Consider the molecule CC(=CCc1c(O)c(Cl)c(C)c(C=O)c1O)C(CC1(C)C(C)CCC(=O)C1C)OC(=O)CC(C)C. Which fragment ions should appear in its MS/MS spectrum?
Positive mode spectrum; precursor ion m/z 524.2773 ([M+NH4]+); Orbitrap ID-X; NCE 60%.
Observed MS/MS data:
large, above 30% of base peak	199.016	97.065
medium, 5-30%	197.000	139.112	121.101	111.117	97.101	95.085	71.085	69.070	57.070	55.054
small, below 5%	265.063	93.070	81.069	69.033
